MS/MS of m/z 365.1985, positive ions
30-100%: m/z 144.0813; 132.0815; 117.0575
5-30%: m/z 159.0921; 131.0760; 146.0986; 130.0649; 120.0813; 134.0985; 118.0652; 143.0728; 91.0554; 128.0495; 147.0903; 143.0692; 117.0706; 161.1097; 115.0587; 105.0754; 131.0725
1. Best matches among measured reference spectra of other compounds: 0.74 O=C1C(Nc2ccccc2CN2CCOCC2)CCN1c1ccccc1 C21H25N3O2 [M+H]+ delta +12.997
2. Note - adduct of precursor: [M+H-CH3OH]+
3. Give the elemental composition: C22H28N4O3
4. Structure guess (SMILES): N(CC)(Cc1c[nH]c2ccccc12)C(=O)C1CCOC1c1cnn(CCOC)c1
5. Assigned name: (2S,3S)-N-ethyl-N-[(1H-indol-3-yl)methyl]-2-[1-(2-methoxyethyl)-1H-pyrazol-4-yl]oxolane-3-carboxamide
6. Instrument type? Bruker timsTOF Pro 2
7. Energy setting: 60 eV
8. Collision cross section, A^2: 186.1
